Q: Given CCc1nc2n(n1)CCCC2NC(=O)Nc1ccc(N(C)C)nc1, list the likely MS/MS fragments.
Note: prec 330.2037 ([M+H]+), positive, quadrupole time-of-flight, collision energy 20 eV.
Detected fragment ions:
+++, 30-100%: [150.104 [C8H12N3+] 164.083 [C8H10N3O+] 167.130 [C8H15N4+] 330.204 [C16H24N7O+]]
+, 0-5%: [138.103 [C7H12N3+] 181.109 [C8H13N4O+] 193.109 [C9H13N4O+]]
Ion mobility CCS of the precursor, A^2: 184.6
